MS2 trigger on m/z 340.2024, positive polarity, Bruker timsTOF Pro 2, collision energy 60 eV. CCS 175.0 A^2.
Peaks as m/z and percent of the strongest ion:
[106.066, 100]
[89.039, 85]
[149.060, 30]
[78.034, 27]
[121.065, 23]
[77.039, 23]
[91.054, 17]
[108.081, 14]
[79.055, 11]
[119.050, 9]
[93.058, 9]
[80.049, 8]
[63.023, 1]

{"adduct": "[M+H]+", "formula": "C20H25N3O2", "smiles": "COCc1cccc(C(=O)N2CCN(C(C)c3cccnc3)CC2)c1", "name": "1-[3-(methoxymethyl)benzoyl]-4-[1-(pyridin-3-yl)ethyl]piperazine"}
